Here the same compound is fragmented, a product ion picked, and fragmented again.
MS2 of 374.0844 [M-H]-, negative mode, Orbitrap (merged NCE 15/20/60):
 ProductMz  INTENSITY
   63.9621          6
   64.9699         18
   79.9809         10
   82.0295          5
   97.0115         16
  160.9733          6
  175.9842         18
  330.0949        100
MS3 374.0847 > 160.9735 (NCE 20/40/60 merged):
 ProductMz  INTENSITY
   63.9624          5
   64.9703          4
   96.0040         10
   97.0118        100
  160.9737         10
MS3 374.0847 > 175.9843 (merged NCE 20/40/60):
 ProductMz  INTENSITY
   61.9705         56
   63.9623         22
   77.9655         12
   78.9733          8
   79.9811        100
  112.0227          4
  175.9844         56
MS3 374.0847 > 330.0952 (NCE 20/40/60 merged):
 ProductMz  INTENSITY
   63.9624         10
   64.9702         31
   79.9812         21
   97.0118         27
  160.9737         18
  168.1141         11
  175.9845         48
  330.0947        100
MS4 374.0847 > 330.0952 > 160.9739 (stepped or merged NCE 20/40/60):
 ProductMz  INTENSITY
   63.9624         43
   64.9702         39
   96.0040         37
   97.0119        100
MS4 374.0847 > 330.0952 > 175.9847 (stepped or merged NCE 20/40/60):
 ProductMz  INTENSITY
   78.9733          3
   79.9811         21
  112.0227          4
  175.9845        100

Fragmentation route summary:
C14H20N3O5S2- -(C9H15N3O3)-> C5H5O2S2-
C14H20N3O5S2- -(C9H14N2O3)-> C5H6NO2S2-
C14H20N3O5S2- -(CO2)-> C13H20N3O3S2- -(C8H15N3O)-> C5H5O2S2-
C14H20N3O5S2- -(CO2)-> C13H20N3O3S2- -(C8H14N2O)-> C5H6NO2S2-
1. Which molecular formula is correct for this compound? C14H21N3O5S2
2. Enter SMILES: CCNC(=O)CN1CCN(S(=O)(=O)c2cc(C(=O)O)sc2C)CC1
